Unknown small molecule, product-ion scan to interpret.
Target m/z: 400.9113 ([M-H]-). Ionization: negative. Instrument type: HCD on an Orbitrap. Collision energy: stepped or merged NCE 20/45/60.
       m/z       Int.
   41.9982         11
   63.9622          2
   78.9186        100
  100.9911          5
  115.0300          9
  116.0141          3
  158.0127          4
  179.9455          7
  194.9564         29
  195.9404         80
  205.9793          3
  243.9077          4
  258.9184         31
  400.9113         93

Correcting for [M-H]-, the parent compound comes out at 400.9113 + 1.0073 = 401.9186 Da.
Allowing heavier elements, C12H8BrClN4O3S fits at -0.8 ppm (RDBE 10).
Fragment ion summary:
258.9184 C7H4BrN2O2S-, loss of C5H3ClN2O
179.9455 C7H3BrN-, loss of C5H4ClN3O3S
100.9911 C3H2ClN2-, loss of C9H5BrN2O3S
78.9186 Br-, loss of C12H7ClN4O3S; bromide
41.9982 CNO-, loss of C11H7BrClN3O2S; cyanate
Cleavage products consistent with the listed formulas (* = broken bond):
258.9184 *NS(=O)(=O)c1cc(Br)cc(C#N)c1
179.9455 *c1cc(Br)cc(C#N)c1
100.9911 *n1cc(Cl)cn1
Hence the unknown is N#Cc1cc(Br)cc(S(=O)(=O)NC(=O)Cn2cc(Cl)cn2)c1, corresponding to C12H8BrClN4O3S.
